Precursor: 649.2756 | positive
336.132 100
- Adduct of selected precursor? [2M+Na]+
- Elemental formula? C17H19N3O3
- Fragmentation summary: 336.132 C17H19N3NaO3+
- MS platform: Bruker timsTOF Pro 2
- CE: 20 eV
- Collision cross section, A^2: 247.2
